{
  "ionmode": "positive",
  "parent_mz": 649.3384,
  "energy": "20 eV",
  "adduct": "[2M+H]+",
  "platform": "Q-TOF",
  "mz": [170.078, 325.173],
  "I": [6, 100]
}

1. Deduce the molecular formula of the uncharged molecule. C17H22F2N2O2
2. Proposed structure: C1CC(C(C)NC(=O)NC2CC2c2cccc(F)c2F)CCO1
3. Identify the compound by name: 3-[2-(2,3-difluorophenyl)cyclopropyl]-1-[1-(oxan-4-yl)ethyl]urea
